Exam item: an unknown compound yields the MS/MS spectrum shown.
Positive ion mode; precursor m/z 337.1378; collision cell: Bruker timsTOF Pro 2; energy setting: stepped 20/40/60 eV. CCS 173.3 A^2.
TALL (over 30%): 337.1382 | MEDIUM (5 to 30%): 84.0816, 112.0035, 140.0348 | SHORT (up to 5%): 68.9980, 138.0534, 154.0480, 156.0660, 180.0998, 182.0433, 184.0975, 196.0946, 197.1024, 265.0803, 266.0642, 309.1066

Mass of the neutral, [M+H]+ basis: 337.1378 - 1.0073 = 336.1305 Da
Within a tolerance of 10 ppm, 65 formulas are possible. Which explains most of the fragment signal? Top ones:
C10H21N6O5P -1.7 ppm, 100%
C11H21ClN6O4 -2.3 ppm, 100%
C14H19F3N2O4 +2.5 ppm, 100%
C12H16N8O4 +3.2 ppm, 100%
C16H20N2O6 -4.8 ppm, 100%
C12H16N8O4 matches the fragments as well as C14H19F3N2O4; still, the formula is C14H19F3N2O4 (+2.5 ppm, RDBE 5).
Taking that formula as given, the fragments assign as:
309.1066 C12H16F3N2O4+, loss of ethylene (C2H4)
180.0998 C8H13F3N+, loss of C6H7NO4
140.0348 C6H6NO3+, loss of C8H14F3NO
112.0035 C4H2NO3+, loss of C10H18F3NO
84.0816 C5H10N+, loss of C9H10F3NO4
Possible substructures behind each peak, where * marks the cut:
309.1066 *Oc1cc(C(=O)N2CC(C)(C)OC(C)(C(F)(F)F)C2)on1
140.0348 *C(=O)c1cc(OCC)no1
112.0035 *Oc1cc(C(*)=O)on1
Verdict: FC(F)(F)C1(C)CN(C(=O)c2cc(OCC)no2)CC(C)(C)O1 (formula C14H19F3N2O4).
Stereoisomers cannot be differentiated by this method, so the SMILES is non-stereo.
